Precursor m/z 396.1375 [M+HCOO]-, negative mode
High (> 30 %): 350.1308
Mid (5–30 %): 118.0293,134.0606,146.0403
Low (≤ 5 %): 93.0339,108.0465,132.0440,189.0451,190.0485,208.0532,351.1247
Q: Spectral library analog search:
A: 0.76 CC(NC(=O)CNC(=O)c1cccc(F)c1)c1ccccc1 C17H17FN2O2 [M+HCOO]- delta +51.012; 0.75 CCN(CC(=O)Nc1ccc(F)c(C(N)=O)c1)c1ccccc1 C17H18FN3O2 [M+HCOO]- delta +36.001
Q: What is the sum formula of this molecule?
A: C20H18FN3O2
Q: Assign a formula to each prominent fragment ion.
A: 350.1308 C20H17FN3O2-, 146.0403 C9H5FN-, 134.0606 C8H8NO-, 118.0293 C7H4NO-
Q: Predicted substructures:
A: amide; phenol; aniline nitrogen; benzene ring; pyridine; piperazine; aryl fluoride
Q: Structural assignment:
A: O=C(c1cnc2ccc(F)cc2c1)N1CCN(c2ccccc2O)CC1
Q: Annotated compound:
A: 2-[4-(6-fluoroquinoline-3-carbonyl)piperazin-1-yl]phenol
Q: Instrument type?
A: Bruker timsTOF Pro 2
Q: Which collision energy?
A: stepped 20/40/60 eV
Q: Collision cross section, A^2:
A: 206.6
